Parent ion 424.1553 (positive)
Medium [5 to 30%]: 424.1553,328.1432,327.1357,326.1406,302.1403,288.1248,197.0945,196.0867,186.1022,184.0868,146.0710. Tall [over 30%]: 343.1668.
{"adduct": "[M+H]+", "candidate_formulas": "C22H24F3NO2S (+0.1 ppm), C20H21N7O2S (+0.7 ppm), C16H24ClF2N5O4 (-1.1 ppm), C17H27F6NS2 (-2.1 ppm), C13H25ClF3N5O5 (-3.8 ppm); 82 CHNOPSFCl formulas within 5 ppm", "formula": "C20H21N7O2S", "smiles": "Cc1ccc(Nc2nccc(N(C)c3ccc4c(C)[nH]nc4c3)n2)cc1S(N)(=O)=O", "name": "VEGFR-2-IN-6", "instrument": "Orbitrap ID-X", "collision_energy": "NCE 45%"}
